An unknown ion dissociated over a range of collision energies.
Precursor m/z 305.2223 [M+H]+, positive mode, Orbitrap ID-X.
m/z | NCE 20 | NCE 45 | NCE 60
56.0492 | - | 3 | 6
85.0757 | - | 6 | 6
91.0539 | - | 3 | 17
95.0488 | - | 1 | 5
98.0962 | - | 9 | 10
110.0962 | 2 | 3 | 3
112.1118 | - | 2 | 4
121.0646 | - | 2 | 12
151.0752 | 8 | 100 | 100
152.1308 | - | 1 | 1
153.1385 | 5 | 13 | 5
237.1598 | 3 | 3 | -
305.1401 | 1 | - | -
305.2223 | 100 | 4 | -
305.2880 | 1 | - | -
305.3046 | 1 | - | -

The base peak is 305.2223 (C18H29N2O2+) when the collision energy is low and 151.0752 (C9H11O2+) when it is high.
- Assign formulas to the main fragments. 153.1385 C9H17N2+, 151.0752 C9H11O2+, 121.0646 C8H9O+, 98.0962 C6H12N+, 91.0539 C7H7+
- What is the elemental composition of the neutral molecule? C18H28N2O2
- Compound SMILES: COc1cc(CN2CCN(C3CCCC3)CC2)cc(OC)c1
